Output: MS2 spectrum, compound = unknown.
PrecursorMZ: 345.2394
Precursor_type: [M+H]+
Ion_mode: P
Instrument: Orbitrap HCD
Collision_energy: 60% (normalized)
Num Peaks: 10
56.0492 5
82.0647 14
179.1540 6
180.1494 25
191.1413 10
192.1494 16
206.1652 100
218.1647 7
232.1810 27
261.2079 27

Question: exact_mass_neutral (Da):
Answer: 344.2325
Question: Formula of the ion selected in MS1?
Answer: C18H29N6O+
Question: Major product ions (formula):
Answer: 261.2079 C15H25N4+, 232.1810 C14H22N3+, 206.1652 C12H20N3+
Question: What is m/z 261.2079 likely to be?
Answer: C15H25N4+
Question: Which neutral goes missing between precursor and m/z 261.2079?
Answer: C3H4N2O
Question: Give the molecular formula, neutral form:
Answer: C18H28N6O
Question: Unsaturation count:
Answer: 8
Question: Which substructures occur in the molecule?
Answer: tertiary amine, aniline nitrogen, piperazine, pyrimidine
Question: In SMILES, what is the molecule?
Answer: CCc1cc(N2CCN(Cc3nnc(C)o3)CC2)nc(C(C)(C)C)n1
